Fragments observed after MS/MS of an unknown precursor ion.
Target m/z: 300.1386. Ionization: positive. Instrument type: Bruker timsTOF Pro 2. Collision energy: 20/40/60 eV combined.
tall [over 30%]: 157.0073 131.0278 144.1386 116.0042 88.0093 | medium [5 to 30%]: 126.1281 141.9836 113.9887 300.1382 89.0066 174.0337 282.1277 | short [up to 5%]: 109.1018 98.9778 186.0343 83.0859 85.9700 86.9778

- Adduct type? [M+H]+
- what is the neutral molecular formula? C13H21N3O3S
- Structure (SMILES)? OC(CNC(=O)Nc1ncc(OC)s1)C1CCCCC1
- Identified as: 1-(2-cyclohexyl-2-hydroxyethyl)-3-(5-methoxy-1,3-thiazol-2-yl)urea
